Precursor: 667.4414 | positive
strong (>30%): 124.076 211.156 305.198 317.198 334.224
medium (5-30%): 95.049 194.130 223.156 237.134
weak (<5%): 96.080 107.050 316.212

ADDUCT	[2M+H]+
FORMULA	C17H27N5O2
FRAGMENTS	334.224 C17H28N5O2+, 211.156 C10H19N4O+, 124.076 C7H10NO+
RDBE	7
GROUPS	amide, secondary amine
SMILES	Cn1c(CC2CCCCC2NC(=O)C=C2CCNCC2)n[nH]c1=O
INSTRUMENT	Bruker timsTOF Pro 2
COLLISION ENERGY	60 eV
CCS	259.6
